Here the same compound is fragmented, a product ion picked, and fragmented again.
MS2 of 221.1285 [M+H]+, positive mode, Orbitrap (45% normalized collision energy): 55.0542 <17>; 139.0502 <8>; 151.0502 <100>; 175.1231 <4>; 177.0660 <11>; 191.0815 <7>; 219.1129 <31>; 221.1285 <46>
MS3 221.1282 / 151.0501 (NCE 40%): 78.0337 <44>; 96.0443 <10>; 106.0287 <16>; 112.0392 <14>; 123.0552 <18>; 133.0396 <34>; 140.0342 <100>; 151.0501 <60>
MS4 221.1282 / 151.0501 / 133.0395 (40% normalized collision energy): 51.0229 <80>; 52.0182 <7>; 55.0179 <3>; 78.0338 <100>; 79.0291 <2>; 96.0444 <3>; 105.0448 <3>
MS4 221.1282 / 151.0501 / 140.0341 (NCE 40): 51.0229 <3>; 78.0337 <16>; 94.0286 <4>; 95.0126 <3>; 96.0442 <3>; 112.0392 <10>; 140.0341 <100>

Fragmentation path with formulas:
C12H17N2O2+, minus C5H10 gives C7H7N2O2+, minus H2O gives C7H5N2O+
Formula: C12H16N2O2
Name: 6-(4-methylpiperidin-1-yl)pyridine-3-carboxylic acid
Smiles: CC1CCN(c2ccc(C(=O)O)cn2)CC1
